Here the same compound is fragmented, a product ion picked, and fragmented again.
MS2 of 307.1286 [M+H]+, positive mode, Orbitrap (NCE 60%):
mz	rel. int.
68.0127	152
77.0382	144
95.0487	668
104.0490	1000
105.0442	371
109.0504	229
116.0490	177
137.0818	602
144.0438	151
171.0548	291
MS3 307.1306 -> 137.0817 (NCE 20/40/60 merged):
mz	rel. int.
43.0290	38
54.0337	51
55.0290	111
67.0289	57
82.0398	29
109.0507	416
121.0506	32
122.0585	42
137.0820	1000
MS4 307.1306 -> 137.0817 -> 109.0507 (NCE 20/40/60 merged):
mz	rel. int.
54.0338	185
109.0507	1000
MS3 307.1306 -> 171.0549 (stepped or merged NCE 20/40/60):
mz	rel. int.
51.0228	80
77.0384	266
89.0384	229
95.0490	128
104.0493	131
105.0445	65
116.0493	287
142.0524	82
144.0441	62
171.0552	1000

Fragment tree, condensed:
C16H15N6O+ -(C10H6N2O)-> C6H9N4+ -(C2H4)-> C4H5N4+
C16H15N6O+ -(C6H8N4)-> C10H7N2O+
1. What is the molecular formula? C16H14N6O
2. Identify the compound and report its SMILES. CCc1nn(-c2cc(Oc3ccccc3)ncn2)c(N)c1C#N
